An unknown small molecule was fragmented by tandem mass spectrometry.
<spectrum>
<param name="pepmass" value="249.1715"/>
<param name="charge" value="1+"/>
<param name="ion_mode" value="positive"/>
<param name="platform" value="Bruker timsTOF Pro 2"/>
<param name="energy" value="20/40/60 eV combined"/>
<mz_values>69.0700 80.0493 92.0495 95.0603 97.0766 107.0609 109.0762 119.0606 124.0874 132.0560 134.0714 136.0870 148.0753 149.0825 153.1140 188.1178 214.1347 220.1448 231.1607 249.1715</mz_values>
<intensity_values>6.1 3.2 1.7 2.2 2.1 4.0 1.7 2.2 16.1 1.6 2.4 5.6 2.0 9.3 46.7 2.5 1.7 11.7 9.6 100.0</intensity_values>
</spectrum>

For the [M+H]+ case the neutral comes to 249.1715 - 1.0073 = 248.1642 Da.
Even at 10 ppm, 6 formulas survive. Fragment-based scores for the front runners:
C13H20N4O +2.1 ppm, 94%
C10H21FN4O2 -2.5 ppm, 5%
C13H28S2 +4.0 ppm, 5%
C11H25N2O2P -4.6 ppm, 5%
C12H24O5 +7.5 ppm, 5%
Discriminating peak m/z 153.1140: C13H20N4O explains as C7H13N4+; C13H28S2 has no candidate.
We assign C13H20N4O, which fits the MS/MS peaks best (+2.1 ppm; RDBE = 6).
Sub-formulas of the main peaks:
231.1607 C13H19N4+, loss of water (H2O)
220.1448 C12H18N3O+, loss of CH3N
153.1140 C7H13N4+, loss of C6H8O
149.0825 C7H9N4+, loss of C6H12O
124.0874 C6H10N3+, loss of C7H11NO
These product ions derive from CC1CC(C(=O)Nc2cn[nH]c2C2CCNC2)C1, molecular formula C13H20N4O.
